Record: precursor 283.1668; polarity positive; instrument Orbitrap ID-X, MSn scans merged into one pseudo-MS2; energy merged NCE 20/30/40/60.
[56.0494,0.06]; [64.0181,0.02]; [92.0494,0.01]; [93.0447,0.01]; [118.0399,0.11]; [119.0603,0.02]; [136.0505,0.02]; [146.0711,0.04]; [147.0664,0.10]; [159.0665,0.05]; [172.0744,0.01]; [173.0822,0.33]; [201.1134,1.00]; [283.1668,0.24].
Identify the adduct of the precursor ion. [M+H]+. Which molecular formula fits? C15H18N6. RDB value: 10. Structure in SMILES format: Cc1cnn(C2CCCN(c3ncnc4[nH]ccc34)C2)c1.
